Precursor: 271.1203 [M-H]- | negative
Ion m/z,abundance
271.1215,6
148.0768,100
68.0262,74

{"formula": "C14H16N4O2", "precursor_ion": "C14H15N4O2-", "fragments": "148.0768 C9H10NO-, 68.0262 C2H2N3-", "smiles": "CC(C(=O)N1CCCc2cccc(O)c21)n1cncn1", "name": "1-(8-hydroxy-1,2,3,4-tetrahydroquinolin-1-yl)-2-(1H-1,2,4-triazol-1-yl)propan-1-one", "instrument": "Bruker timsTOF Pro 2", "collision_energy": "20 eV", "ccs": "159.7"}
